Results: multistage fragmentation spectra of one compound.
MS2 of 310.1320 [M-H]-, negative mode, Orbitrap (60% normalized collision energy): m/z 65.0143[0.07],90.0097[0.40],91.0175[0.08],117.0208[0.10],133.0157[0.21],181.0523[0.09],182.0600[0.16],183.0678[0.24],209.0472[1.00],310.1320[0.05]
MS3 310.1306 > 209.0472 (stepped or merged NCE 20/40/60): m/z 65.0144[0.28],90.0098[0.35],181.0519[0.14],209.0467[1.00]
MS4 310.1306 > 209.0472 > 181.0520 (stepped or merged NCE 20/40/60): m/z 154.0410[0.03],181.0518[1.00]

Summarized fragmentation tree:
C16H16N5O2- -(C5H11NO)-> C11H5N4O- -(CO)-> C10H5N4-
Formula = C16H17N5O2
Smiles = N#Cc1cnn(-c2ccccc2)c1NC(=O)CN1CCOCC1
